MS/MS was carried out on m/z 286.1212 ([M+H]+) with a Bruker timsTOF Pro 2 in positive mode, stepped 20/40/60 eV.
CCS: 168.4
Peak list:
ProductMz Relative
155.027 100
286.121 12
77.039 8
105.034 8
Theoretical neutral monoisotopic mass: 285.1132. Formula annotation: C14H20ClNO3. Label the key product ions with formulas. 155.027 C8H8ClO+; 105.034 C7H5O+; 77.039 C6H5+. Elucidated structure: COc1ccc(CN2CCC(O)C(CO)C2)cc1Cl. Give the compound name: 1-[(3-chloro-4-methoxyphenyl)methyl]-3-(hydroxymethyl)piperidin-4-ol.
